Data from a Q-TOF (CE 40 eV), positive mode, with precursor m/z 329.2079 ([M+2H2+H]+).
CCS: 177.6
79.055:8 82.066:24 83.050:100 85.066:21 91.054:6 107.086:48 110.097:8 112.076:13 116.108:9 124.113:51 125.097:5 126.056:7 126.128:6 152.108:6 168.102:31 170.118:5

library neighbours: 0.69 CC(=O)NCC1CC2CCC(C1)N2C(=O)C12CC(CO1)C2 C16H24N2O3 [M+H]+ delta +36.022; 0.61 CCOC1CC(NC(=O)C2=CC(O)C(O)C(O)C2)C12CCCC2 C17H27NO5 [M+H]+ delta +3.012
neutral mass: 324.1699
formula: C17H20N6O
precursor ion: C17H25N6O+
fragments: 168.102 C7H12N4O+; 112.076 C6H10NO+; 85.066 C5H9O+; 83.050 C5H7O+; 82.066 C5H8N+
smiles: c1ccc(-n2cc(CN3CCOC(Cn4cccn4)C3)nn2)cc1
name: 4-[(1-phenyl-1H-1,2,3-triazol-4-yl)methyl]-2-[(1H-pyrazol-1-yl)methyl]morpholine
